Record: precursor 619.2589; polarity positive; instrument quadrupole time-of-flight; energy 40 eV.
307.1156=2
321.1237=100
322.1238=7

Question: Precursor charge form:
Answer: [2M+Na]+
Question: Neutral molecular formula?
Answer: C15H15FN6
